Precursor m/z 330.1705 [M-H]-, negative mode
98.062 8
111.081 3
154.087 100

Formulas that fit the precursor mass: C19H25NO4 (-1.8 ppm), C11H27ClFN5O3 (-2.6 ppm), C9H26FN7O3S (-7.3 ppm), C13H27F2NO6 (-8.7 ppm), C20H23F2NO (+9.1 ppm); 27 CHNOPSFCl formulas within 10 ppm. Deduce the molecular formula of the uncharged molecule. C19H25NO4. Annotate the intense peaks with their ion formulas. 154.087 C8H12NO2-; 111.081 C7H11O-; 98.062 C5H8NO-. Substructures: carboxylic acid; amide; benzene ring. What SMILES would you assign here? CCC(CNC(=O)C12CCCC1OCC2)(C(=O)O)c1ccccc1. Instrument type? Bruker timsTOF Pro 2. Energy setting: 60 eV. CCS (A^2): 178.6.
